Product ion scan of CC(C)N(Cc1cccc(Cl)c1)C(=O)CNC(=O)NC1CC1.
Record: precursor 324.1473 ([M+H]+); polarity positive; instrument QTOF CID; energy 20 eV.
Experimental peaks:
267.0894,13.1
241.1110,100.0
225.0431,4.9
184.0894,31.3
154.0423,7.9
141.0669,8.7
125.0156,8.7
Ion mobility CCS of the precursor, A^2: 174.8
